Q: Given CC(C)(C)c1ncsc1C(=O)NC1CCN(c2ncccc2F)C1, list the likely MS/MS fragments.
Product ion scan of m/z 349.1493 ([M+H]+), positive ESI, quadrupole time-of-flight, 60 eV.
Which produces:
140.053:100 113.043:72 96.081:57 107.073:36 150.038:33 168.048:32 106.066:29 79.055:28 125.030:24 125.052:21 77.039:20 96.025:14 69.070:13 123.027:12 126.036:12 126.002:12
Ion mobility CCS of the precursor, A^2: 180.8
